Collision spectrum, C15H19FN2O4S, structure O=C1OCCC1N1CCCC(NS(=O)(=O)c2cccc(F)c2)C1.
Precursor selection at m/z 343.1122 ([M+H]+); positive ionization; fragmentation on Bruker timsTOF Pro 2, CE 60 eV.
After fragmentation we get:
s (30-100%): 140.071,82.065,94.066,83.073,68.050,114.056
m (5-30%): 95.030,112.076,84.081,86.060,67.055,112.040,80.050,168.103,122.097,110.061
Collision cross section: 174.4
